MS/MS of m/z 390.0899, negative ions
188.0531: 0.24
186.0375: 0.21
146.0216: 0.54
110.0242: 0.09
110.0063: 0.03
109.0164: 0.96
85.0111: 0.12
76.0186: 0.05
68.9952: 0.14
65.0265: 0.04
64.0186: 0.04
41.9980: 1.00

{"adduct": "[M-H]-", "neutral_mass": "391.0966", "formula": "C19H16F3N3OS", "smiles": "Cc1sc(CCNC(=O)c2ccc(C(F)(F)F)nc2)nc1-c1ccccc1", "instrument": "Orbitrap ID-X", "collision_energy": "60% (normalized)"}
